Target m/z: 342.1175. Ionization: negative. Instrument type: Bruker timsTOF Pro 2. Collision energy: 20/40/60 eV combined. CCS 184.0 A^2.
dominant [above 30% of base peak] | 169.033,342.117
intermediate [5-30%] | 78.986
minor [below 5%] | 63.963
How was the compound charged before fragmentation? [M-H]-. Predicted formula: C19H21NO3S. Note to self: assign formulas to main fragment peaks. 169.033 C8H9O2S-, 78.986 CH3O2S-, 63.963 O2S-. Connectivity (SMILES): c1cc(C)cc(S(=O)(=O)CC(=O)NC(c2ccccc2)C2CC2)c1.
